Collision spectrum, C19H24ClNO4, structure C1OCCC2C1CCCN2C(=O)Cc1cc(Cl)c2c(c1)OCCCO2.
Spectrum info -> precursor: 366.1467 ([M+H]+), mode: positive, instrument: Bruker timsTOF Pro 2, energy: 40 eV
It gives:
质荷比	相对强度 %	归属
79.054	4	C6H7+
81.070	3	C6H9+
95.086	2	C7H11+
96.082	4	C6H10N+
107.086	3	C8H11+
114.092	3	C6H12NO+
124.113	6	C8H14N+
133.065	3	C9H9O+
142.123	100	C8H16NO+
169.006	9	C8H6ClO2+
197.037	61	C10H10ClO2+
366.147	3	C19H25ClNO4+
